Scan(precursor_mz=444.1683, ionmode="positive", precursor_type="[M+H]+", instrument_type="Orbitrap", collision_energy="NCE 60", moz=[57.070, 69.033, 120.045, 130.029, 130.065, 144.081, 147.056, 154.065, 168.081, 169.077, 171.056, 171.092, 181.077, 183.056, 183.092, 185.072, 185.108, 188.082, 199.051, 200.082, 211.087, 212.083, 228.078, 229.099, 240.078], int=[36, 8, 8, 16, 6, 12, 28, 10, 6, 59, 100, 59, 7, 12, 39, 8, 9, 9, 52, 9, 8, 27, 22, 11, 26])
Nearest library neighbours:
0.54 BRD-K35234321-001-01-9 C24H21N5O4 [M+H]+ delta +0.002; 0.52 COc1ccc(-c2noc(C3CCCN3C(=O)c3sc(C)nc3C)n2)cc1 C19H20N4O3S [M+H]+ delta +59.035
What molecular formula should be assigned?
C24H21N5O4
What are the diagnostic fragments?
57.070 = butyl cation
Structure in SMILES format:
CC1NC2N(C1=O)c1ccccc1C21CC2C(=O)N(C)C(O1)c1nc3ccccc3c(=O)n12
Identify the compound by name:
Cottoquinazoline F
What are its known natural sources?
Aspergillus fischeri
